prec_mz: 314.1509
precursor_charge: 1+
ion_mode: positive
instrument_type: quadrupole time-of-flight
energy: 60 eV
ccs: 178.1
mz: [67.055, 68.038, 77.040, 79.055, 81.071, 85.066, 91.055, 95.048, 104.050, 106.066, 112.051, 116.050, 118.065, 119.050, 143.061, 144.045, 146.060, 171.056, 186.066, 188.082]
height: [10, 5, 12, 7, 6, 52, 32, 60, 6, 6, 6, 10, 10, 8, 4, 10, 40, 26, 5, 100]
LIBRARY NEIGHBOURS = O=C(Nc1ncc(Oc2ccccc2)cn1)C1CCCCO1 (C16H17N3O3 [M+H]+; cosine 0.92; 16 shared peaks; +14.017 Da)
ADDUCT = [M+H]+
FORMULA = C17H19N3O3
FRAGMENTS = 188.082 C10H10N3O+; 171.056 C10H7N2O+; 95.048 C6H7O+; 91.055 C7H7+; 85.066 C5H9O+
SMILES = O=C(CC1CCCCO1)Nc1ncc(Oc2ccccc2)cn1
